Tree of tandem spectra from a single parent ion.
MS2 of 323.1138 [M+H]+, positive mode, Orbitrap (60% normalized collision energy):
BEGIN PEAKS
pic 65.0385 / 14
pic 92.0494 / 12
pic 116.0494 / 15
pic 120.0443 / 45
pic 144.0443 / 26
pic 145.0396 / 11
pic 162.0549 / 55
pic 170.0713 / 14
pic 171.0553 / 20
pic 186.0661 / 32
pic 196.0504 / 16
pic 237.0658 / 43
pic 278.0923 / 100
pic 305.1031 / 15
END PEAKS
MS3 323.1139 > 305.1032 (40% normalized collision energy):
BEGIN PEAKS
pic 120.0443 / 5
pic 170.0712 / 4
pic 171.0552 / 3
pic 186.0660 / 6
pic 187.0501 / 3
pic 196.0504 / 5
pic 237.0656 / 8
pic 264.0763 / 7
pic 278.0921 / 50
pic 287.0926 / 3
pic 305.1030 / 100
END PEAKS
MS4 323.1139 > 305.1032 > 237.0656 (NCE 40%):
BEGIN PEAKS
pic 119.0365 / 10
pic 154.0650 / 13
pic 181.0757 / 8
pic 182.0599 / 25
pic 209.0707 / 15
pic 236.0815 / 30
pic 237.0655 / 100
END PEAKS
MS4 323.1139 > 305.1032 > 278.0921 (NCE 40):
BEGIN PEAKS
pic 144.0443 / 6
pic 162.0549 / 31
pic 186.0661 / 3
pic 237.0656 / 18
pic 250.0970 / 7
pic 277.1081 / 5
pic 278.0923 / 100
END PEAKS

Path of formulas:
C17H15N4O3+ -(H2O)-> C17H13N4O2+ -(CHN)-> C16H12N3O2+
Question: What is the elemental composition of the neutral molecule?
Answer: C17H14N4O3
Question: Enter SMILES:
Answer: O=C(O)c1ccccc1Nc1ccnc(Nc2cccc(O)c2)n1
Question: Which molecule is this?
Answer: 4-anilinopyrimidine 8c
